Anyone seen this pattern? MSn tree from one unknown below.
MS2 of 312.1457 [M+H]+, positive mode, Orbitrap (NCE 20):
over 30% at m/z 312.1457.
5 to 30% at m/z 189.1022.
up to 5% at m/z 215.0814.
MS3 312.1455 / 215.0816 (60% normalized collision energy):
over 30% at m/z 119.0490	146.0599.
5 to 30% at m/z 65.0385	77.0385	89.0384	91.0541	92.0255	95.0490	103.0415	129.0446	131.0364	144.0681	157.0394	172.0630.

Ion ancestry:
C16H18N5O2+, minus C4H7N3 gives C12H11N2O2+
{"formula": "C16H17N5O2", "smiles": "COc1ccc(-c2cc(C(=O)Nc3cnn(C)c3)n(C)n2)cc1"}
